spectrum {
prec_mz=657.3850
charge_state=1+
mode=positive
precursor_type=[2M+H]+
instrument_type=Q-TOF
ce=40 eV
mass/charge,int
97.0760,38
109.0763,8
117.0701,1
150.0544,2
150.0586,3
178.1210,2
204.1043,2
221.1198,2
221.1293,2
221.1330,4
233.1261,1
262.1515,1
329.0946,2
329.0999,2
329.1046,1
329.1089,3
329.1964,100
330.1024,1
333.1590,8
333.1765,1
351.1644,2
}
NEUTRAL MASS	328.1899
FORMULA	C18H24N4O2
FRAGMENTS	329.1964 C18H25N4O2+; 109.0763 C6H9N2+; 97.0760 C5H9N2+
SMILES	Cc1n[nH]c(C)c1CNC(=O)N1CCOC(C)(c2ccccc2)C1
